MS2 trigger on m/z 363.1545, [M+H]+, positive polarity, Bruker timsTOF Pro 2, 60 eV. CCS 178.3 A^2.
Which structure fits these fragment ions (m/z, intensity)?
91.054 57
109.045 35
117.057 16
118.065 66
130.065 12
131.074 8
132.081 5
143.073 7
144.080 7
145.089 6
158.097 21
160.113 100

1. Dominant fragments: 158.097 C11H12N+; 118.065 C8H8N+; 117.057 C8H7N+; 109.045 C7H6F+; 91.054 C7H7+
2. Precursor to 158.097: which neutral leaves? C8H12FNO2S
3. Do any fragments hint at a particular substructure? 109.045 = fluorobenzyl; 91.054 = benzyl/tropylium
4. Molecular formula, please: C19H23FN2O2S
5. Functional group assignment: aniline nitrogen, sulfonamide, benzene ring, pyrrolidine, aryl fluoride
6. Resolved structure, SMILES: CN(Cc1ccccc1N1CCCC1)S(=O)(=O)Cc1ccc(F)cc1
7. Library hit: 1-(4-fluorophenyl)-N-methyl-N-{[2-(pyrrolidin-1-yl)phenyl]methyl}methanesulfonamide
